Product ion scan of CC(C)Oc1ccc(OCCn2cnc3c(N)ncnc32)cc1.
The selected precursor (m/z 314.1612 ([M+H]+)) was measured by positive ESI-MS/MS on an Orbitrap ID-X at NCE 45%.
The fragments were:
S [>30%]: 135.054	163.085
M [5-30%]: 136.062	137.059	148.061	162.077	272.114
W [<5%]: 81.070	109.065
